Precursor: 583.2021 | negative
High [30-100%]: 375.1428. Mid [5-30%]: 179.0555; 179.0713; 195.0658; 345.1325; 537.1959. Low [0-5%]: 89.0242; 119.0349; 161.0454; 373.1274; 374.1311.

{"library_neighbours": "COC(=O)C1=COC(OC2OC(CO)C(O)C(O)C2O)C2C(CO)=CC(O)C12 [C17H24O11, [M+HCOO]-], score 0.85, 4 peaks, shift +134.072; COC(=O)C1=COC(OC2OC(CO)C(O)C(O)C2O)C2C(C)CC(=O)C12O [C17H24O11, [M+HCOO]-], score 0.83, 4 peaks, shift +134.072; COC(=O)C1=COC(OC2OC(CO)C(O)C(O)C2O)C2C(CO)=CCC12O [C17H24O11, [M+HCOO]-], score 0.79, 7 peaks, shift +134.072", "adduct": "[M+HCOO]-", "formula": "C26H34O12", "fragments": "537.1959 C26H33O12-, 375.1428 C20H23O7-, 195.0658 C10H11O4-, 179.0713 C10H11O3-, 179.0555 C6H11O6-", "np_class": "Shikimates and Phenylpropanoids / Lignans / Furanoid lignans", "smiles": "C1(O)(Cc2ccc(O)c(OC)c2)COC(c2ccc(OC3OC(CO)C(O)C(O)C3O)c(OC)c2)C1CO", "name": "Olivil 4'-O-beta-D-glucopyranoside", "instrument": "Orbitrap ID-X", "collision_energy": "NCE 15%"}
